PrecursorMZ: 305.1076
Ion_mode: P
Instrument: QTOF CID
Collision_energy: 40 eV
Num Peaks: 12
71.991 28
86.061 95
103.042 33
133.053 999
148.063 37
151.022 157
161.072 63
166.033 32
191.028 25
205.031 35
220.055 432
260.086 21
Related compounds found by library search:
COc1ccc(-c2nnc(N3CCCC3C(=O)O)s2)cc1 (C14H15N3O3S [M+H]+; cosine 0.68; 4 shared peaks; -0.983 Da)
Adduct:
[M+H]+
Candidate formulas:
C10H19ClF2N2O4 (+0.6 ppm), C9H11F3N8O (-1.5 ppm), C14H16N4O2S (+3.0 ppm), C7H16F3N6O2P (-7.0 ppm), C11H22F2O3S2 (+8.2 ppm); 50 CHNOPSFCl formulas within 10 ppm
Elemental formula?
C14H16N4O2S
Q: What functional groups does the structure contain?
amide; methoxy; benzene ring
Resolved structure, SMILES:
COc1ccc(-c2nnc(N3CC(C)(C(N)=O)C3)s2)cc1
Name:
1-[5-(4-methoxyphenyl)-1,3,4-thiadiazol-2-yl]-3-methylazetidine-3-carboxamide
